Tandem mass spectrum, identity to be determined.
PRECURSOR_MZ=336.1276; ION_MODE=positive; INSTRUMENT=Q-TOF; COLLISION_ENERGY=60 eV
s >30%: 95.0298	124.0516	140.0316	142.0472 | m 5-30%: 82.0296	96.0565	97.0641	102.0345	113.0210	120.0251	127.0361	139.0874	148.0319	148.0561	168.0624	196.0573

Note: [M+H]+ assumed; M = 336.1276 - 1.0073 = 335.1203 Da.
Of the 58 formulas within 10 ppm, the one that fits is C15H15F2N5O2 (+2.8 ppm, RDBE 10).
Explaining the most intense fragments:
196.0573 C10H8F2NO+, loss of C5H8N4O
168.0624 C9H8F2N+, loss of C6H8N4O2
148.0561 C9H7FN+, loss of C6H9FN4O2
142.0472 C7H6F2N+, loss of C8H10N4O2
140.0316 C7H4F2N+, loss of C8H12N4O2
127.0361 C7H5F2+, loss of C8H11N5O2
113.0210 C6H3F2+, loss of C9H13N5O2
Here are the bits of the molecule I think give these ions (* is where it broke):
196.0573 *C1CCN(c2c(F)cccc2F)C1=O
142.0472 *CN(*)c1c(F)cccc1F
140.0316 *CN(*)c1c(F)cccc1F
113.0210 *c1c(F)cccc1F
The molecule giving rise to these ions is Cn1nncc1CC(=O)NC1CCN(c2c(F)cccc2F)C1=O (C15H15F2N5O2).
